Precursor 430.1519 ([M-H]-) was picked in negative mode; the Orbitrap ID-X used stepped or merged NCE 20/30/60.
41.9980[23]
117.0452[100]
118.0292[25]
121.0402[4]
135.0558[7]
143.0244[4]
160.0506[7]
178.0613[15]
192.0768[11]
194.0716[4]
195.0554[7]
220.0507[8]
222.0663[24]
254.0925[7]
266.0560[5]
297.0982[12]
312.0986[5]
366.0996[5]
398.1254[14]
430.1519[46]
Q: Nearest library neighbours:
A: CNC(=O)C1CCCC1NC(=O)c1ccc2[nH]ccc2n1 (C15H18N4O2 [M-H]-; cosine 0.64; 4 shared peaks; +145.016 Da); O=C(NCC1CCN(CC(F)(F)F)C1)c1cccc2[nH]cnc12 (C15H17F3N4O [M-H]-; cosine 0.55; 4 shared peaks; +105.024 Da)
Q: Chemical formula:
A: C23H21N5O4
Q: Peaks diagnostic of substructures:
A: 41.9980 = cyanate
Q: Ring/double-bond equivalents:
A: 16
Q: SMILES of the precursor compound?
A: c1(C=NNC(=O)c2cccc(C(=O)NN=Cc3ccccc3OC)n2)ccccc1OC
